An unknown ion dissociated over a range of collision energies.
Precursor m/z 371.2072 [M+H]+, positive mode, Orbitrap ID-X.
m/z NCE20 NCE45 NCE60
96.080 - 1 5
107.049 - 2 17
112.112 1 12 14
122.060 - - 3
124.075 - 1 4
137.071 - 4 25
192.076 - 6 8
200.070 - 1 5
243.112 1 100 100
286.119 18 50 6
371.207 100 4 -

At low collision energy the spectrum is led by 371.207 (C20H27N4O3+); at high energy, 243.112 (C14H15N2O2+) takes over.
Question: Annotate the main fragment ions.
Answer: 286.119 C15H16N3O3+, 243.112 C14H15N2O2+, 137.071 C7H9N2O+, 112.112 C7H14N+, 107.049 C7H7O+
Question: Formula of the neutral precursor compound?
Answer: C20H26N4O3
Question: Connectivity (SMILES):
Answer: CN1C(=O)NC(c2ccc(O)cc2)C2=C1CN(CCN1CCCCC1)C2=O
